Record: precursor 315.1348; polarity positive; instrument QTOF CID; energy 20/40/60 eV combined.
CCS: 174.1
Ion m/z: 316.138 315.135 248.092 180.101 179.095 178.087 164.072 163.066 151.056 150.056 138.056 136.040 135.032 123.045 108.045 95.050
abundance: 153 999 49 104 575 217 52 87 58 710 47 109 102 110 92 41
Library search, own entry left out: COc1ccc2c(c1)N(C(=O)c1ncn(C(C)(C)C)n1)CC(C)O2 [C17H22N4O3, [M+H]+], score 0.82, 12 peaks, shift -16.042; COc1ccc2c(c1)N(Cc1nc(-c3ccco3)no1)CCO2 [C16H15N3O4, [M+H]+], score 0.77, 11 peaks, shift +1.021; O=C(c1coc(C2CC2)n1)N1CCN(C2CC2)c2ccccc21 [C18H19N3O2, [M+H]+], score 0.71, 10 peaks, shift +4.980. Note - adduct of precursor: [M+H]+. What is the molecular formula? C17H18N2O4. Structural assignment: COc1ccc2c(c1)N(C(=O)c1cc(C3CC3)no1)CC(C)O2.
